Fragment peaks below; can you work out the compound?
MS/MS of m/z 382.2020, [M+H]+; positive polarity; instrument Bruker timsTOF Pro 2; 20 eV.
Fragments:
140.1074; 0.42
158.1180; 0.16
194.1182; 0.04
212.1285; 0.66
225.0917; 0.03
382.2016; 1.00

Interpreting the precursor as [M+H]+ gives M = 382.2020 - 1.0073, i.e. 381.1947 Da.
Even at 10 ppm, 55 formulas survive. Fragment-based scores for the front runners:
C20H28FNO5 -1.1 ppm, 98%
C14H29FN5O4P +1.6 ppm, 100%
C23H27NO4 +1.9 ppm, 100%
C13H25F2N7O4 +2.9 ppm, 100%
C14H32N5O3PS -4.3 ppm, 100%
Parsimony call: C23H27NO4 (+1.9 ppm, RDBE 11) beats C13H25F2N7O4, which covers the fragments equally but needs more heteroatom kinds.
With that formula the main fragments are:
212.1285 C11H18NO3+, loss of C12H10O
194.1182 C11H16NO2+, loss of C12H12O2
158.1180 C8H16NO2+, loss of C15H12O2
140.1074 C8H14NO+, loss of C15H14O3
Identified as O=C(O)CCC1CCCN(C(=O)CCOc2ccccc2-c2ccccc2)C1 (molecular formula C23H27NO4).
